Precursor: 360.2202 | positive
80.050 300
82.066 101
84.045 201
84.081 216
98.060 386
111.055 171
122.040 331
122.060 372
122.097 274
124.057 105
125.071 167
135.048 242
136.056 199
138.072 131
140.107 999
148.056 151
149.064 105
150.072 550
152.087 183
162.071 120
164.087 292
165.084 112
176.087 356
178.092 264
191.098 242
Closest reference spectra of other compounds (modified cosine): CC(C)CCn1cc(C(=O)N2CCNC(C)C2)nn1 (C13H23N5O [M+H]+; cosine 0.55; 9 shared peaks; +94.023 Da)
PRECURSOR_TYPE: [M+H]+
Write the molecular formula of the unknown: C19H26FN5O
Parent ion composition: C19H27FN5O+
Which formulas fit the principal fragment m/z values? 176.087 C11H11FN+, 164.087 C10H11FN+, 150.072 C9H9FN+, 122.040 C7H5FN+, 98.060 C5H8NO+
Propose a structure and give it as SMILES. CC(C)CCn1cc(C(=O)N2CCN(c3cccc(F)c3)CC2C)nn1
Which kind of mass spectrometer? Bruker timsTOF Pro 2
CE: 40 eV
CCS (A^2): 193.7
